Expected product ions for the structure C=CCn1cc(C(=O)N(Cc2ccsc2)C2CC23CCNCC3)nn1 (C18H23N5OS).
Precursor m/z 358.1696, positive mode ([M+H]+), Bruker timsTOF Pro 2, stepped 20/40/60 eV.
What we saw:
97.0113(100%), 108.0817(10%), 110.0973(5%), 206.1004(4%), 260.1512(2%), 261.0813(2%), 358.1704(70%)
Collision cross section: 188.7
